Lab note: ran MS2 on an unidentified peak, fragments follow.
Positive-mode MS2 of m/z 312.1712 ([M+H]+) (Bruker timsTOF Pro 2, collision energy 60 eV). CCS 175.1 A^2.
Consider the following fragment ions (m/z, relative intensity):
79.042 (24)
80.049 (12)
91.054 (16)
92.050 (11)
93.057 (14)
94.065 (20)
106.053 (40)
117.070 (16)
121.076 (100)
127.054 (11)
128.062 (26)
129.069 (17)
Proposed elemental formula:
C18H21N3O2
Give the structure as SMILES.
CN(C)c1ccnc(C(=O)N2CCc3ccccc3C2CO)c1
